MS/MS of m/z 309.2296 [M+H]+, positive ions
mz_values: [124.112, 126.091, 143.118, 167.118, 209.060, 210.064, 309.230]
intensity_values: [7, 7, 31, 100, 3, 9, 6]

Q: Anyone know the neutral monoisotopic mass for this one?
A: 308.2212
Q: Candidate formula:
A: C16H28N4O2
Q: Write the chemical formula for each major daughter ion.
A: 167.118 C9H15N2O+, 143.118 C7H15N2O+, 126.091 C7H12NO+
Q: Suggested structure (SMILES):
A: C1(N2CCC(NC(=O)N3CCC(CC(N)=O)CC3)CC2)CC1
Q: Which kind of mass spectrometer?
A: Orbitrap ID-X
Q: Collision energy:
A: NCE 30%
